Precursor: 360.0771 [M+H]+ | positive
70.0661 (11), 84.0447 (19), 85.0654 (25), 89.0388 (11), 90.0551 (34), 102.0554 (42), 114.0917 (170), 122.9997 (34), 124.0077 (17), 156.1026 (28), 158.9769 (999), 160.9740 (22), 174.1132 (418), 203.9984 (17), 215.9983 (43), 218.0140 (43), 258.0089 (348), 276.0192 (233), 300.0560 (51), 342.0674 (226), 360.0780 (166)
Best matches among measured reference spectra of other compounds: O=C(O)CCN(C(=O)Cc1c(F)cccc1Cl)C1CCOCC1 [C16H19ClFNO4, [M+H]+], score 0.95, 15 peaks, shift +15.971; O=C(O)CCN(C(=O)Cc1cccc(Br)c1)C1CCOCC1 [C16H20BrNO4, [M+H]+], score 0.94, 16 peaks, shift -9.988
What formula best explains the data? C16H19Cl2NO4
Key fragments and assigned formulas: 258.0089 C11H10Cl2NO2+; 174.1132 C8H16NO3+; 158.9769 C7H5Cl2+
In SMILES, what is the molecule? O=C(O)CCN(C(=O)Cc1c(Cl)cccc1Cl)C1CCOCC1
Instrument: Bruker timsTOF Pro 2
Which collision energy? stepped 20/40/60 eV
Collision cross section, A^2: 173.7
